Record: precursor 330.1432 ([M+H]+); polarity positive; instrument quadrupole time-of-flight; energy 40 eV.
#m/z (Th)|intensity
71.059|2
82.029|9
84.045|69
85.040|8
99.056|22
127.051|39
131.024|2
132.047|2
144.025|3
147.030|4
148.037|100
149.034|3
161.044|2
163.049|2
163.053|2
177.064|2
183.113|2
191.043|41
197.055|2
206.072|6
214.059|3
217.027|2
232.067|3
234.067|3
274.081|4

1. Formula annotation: C15H18F3N3O2
2. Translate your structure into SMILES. CC(C)(C)N1CC(NC(=O)c2ccncc2C(F)(F)F)CC1=O
